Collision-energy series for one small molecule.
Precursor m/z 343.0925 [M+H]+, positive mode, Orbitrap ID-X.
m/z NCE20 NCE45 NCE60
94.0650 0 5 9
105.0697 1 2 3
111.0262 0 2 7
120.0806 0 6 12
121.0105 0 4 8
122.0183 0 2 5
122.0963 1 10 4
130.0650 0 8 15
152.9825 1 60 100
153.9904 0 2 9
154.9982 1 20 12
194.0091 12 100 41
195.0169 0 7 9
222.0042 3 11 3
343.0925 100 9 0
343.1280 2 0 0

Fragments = 222.0042 C10H8NOS2+, 194.0091 C9H8NS2+, 130.0650 C9H8N+, 122.0963 C8H12N+, 120.0806 C8H10N+
Formula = C18H18N2OS2
Name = N-(2-ethylphenyl)-2-[2-methyl-4-(2-thienyl)-1,3-thiazol-5-yl]acetamide
Smiles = CCc1ccccc1NC(=O)Cc1sc(C)nc1-c1cccs1
